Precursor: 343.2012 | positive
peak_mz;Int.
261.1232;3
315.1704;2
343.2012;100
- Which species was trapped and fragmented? [M+H]+
- what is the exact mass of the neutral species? 342.1943
- Candidate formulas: C20H26N2O3 (-1.2 ppm), C13H23FN8O2 (+3.3 ppm), C17H27FN2O4 (-4.6 ppm), C13H31FN4OS2 (+4.7 ppm); 19 CHNOPSFCl formulas within 5 ppm
- Neutral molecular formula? C20H26N2O3
- Product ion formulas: 261.1232 C14H17N2O3+
- Annotated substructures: ester, benzene ring, pyridine
- Structure, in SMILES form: CCOC(=O)c1cnc2ccc(OCC)cc2c1NC1CCCCC1
- MS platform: Orbitrap ID-X
- Collision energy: 20% (normalized)
